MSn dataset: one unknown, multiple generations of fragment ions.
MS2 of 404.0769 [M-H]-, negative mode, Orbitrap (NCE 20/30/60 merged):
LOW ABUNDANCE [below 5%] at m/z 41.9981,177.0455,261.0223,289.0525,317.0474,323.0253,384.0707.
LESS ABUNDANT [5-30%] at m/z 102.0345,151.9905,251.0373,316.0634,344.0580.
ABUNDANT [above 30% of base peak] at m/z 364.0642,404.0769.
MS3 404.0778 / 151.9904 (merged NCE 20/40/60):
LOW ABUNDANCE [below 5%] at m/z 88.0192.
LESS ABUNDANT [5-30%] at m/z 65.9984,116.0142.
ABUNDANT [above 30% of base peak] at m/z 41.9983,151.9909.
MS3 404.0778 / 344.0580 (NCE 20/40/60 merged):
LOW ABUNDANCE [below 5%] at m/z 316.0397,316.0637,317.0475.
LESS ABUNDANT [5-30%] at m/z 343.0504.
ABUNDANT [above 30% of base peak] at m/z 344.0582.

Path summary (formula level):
C20H14ClF3N3O-, minus C13H11F3N2 gives C7H3ClNO-
C20H14ClF3N3O-, minus F3H3 gives C20H11ClN3O-
FORMULA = C20H15ClF3N3O
SMILES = c1(Cl)ccc2c(c1)C(c1ccc(C#N)cc1)(C1CC1)N(CC(F)(F)F)C(=O)N2
